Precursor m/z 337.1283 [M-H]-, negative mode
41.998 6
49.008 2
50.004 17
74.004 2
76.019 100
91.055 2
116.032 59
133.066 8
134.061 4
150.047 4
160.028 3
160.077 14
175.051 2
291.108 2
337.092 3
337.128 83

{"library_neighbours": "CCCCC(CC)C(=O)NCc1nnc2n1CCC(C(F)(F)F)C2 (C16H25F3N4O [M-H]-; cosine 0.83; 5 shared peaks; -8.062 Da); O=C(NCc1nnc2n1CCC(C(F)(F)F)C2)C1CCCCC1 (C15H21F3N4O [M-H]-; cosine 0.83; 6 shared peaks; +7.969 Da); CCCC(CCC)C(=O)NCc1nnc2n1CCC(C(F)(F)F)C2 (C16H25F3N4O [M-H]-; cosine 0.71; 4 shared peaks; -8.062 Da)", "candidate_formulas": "C16H17F3N4O (+0.4 ppm), C14H14N10O (+1.1 ppm), C13H19ClN8O (-4.3 ppm), C15H21F3O5 (+4.3 ppm), C9H14F4N10 (+4.9 ppm); 30 CHNOPSFCl formulas within 5 ppm", "formula": "C16H17F3N4O", "smiles": "Cc1cccc(C(=O)NCc2nnc3n2CCC(C(F)(F)F)C3)c1", "instrument": "Orbitrap ID-X, MSn scans merged into one pseudo-MS2", "collision_energy": "NCE 20/40/45/60 merged"}
